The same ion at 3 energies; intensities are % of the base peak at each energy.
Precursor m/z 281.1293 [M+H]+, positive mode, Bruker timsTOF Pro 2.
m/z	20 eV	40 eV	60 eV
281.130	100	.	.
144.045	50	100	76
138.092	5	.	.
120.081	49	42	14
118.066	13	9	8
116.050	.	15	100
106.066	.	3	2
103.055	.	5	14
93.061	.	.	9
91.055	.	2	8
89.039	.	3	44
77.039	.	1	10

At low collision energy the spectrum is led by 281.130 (C17H17N2O2+); at high energy, 116.050 (C8H6N+) takes over.
FRAGMENTS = 144.045 C9H6NO+; 120.081 C8H10N+; 118.066 C8H8N+; 116.050 C8H6N+; 103.055 C8H7+; 89.039 C7H5+; 77.039 C6H5+
FORMULA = C17H16N2O2
NAME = N-[4-(2-hydroxyethyl)phenyl]-1H-indole-3-carboxamide
SMILES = O=C(Nc1ccc(CCO)cc1)c1c[nH]c2ccccc12
